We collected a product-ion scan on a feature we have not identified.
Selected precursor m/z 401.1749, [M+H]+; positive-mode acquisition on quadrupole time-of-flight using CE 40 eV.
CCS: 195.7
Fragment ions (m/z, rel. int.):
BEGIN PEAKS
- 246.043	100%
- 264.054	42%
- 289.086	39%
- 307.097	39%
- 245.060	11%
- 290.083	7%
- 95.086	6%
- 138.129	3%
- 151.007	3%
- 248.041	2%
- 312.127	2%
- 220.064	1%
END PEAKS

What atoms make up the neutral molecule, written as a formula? C21H25ClN4O2. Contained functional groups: amide; benzene ring; morpholine; aryl chloride. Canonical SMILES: O=C(c1nc(C2CC2)n(-c2ccccc2Cl)n1)N1CCOC2(CCCCC2)C1. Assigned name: 4-[1-(2-chlorophenyl)-5-cyclopropyl-1H-1,2,4-triazole-3-carbonyl]-1-oxa-4-azaspiro[5.5]undecane.
